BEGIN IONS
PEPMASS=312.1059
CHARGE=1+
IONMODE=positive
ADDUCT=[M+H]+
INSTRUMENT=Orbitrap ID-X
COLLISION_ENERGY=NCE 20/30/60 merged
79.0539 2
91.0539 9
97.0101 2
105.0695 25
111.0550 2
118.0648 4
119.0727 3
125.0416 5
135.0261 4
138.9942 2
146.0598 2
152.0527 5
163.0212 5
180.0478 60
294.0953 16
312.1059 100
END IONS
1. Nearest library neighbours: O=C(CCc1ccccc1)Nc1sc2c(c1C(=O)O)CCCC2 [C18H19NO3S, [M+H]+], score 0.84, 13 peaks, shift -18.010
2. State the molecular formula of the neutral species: C18H17NO2S
3. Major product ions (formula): 294.0953 C18H16NOS+, 180.0478 C9H10NOS+, 105.0695 C8H9+, 91.0539 C7H7+
4. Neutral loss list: H2O (water) to 294.0953
5. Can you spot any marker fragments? 91.0539 = benzyl/tropylium
6. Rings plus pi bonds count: 11
7. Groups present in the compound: benzene ring, thiophene
8. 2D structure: c12sc3nc(CCc4ccccc4)oc(=O)c3c1CCCC2
